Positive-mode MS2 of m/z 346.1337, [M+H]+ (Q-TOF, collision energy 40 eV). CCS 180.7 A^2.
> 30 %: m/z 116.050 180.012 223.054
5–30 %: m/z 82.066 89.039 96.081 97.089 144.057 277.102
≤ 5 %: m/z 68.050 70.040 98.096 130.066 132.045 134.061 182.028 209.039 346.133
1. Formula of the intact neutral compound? C16H19N5O2S
2. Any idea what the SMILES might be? Cc1ccc(C#N)cc1S(=O)(=O)N1CCCC(Cn2cncn2)C1
